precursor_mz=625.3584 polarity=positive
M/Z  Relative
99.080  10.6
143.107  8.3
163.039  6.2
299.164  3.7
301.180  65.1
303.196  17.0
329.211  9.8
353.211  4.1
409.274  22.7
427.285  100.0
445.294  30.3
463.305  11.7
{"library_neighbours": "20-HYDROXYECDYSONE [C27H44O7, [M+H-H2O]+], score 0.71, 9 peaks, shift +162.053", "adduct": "[M+H-H2O]+", "formula": "C33H54O12", "precursor_ion": "C33H53O11+", "neutral_losses": "C6H12O6 (a hexose) to 445.294", "np_class": "Terpenoids; Steroids; Ecdysteroids", "smiles": "C1(O)CC2C(=O)C=C3C(CCC4(C)C(C(C)(O)C(O)CCC(C)(C)OC5OC(CO)C(O)C(O)C5O)CCC34O)C2(C)CC1O", "instrument": "Orbitrap ID-X", "collision_energy": "20% (normalized)"}
